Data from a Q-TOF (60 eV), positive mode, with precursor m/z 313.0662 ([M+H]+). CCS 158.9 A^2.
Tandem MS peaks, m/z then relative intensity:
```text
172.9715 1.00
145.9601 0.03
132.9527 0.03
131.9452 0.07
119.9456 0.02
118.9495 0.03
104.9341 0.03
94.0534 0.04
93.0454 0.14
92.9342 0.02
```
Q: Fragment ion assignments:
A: 172.9715 C5H6BrN2+, 94.0534 C5H6N2+, 93.0454 C5H5N2+
Q: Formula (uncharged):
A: C12H17BrN4O
Q: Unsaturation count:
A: 6
Q: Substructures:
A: lactam, tertiary amine, piperidine, pyrazole, aryl bromide
Q: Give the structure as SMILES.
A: Cn1ncc(Br)c1CN1CCCC2C(=O)NCC21
